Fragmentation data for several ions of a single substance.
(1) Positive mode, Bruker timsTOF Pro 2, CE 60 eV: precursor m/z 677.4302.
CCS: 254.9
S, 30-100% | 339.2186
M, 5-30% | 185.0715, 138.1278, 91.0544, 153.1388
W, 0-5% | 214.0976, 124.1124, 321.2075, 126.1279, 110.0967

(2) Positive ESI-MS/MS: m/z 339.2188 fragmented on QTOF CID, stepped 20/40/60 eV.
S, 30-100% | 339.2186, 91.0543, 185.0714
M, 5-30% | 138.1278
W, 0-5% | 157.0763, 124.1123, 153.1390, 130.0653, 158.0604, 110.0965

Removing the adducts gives 338.2115 from 677.4302 as [2M+H]+; 338.2115 from 339.2188 as [M+H]+.
Chemical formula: C20H26N4O
Major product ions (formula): from the [2M+H]+ precursor, 339.2186 C20H27N4O+, 185.0715 C11H9N2O+, 153.1388 C9H17N2+, 138.1278 C9H16N+, 91.0544 C7H7+
Report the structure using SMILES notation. CN1CCCC2(CCN(C(=O)c3ccn(Cc4ccccc4)n3)C2)C1
Any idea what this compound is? 2-(1-benzyl-1H-pyrazole-3-carbonyl)-7-methyl-2,7-diazaspiro[4.5]decane
